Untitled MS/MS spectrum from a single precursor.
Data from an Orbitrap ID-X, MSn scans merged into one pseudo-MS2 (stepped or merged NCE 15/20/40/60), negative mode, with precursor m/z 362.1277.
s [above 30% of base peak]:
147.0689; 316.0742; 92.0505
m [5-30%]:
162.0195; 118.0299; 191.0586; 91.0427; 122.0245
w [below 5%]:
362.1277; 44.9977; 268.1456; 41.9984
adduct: [M+Cl]-
precursor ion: C18H21ClN3O3-
fragments: 122.0245 C6H4NO2-, 118.0299 C7H4NO-
formula: C18H21N3O3
rdbe: 10
smiles: Cc1ccc(OCC(=O)NCCCNC(=O)c2cccnc2)cc1
name: N-[3-(2-p-Tolyloxy-acetylamino)-propyl]-nicotinamide
